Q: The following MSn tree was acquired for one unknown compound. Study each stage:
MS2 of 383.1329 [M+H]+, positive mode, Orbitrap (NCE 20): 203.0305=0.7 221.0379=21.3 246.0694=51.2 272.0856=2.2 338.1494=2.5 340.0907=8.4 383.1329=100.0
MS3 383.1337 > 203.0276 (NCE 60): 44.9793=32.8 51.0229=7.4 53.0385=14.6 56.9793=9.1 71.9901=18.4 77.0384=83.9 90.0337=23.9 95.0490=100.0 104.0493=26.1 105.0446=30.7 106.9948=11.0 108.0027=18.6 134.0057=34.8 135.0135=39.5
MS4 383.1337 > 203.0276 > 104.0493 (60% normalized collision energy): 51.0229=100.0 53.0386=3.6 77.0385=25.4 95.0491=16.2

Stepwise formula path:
C20H20FN4OS+ -(C10H13FN2)-> C10H7N2OS+ -(C3HNOS)-> C7H6N+
1. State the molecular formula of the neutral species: C20H19FN4OS
2. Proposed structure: O=C(c1csc(Nc2ccccc2)n1)N1CCN(c2ccccc2F)CC1
